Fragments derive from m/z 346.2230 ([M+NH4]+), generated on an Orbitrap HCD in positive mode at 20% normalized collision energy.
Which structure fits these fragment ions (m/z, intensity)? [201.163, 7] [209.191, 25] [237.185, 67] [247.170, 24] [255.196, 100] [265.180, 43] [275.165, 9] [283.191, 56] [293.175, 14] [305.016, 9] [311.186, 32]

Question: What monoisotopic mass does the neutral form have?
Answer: 328.1886
Question: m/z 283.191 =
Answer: C16H27O4+
Question: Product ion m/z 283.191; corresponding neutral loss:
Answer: CH5NO2
Question: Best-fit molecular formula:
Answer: C17H28O6
Question: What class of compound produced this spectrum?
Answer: Carboxylic acids and derivatives / Tricarboxylic acids and derivatives
Question: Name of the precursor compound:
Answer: Spiculisporic acid
Question: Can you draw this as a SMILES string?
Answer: CCCCCCCCCCC(C(=O)O)C1(C(=O)O)CCC(=O)O1
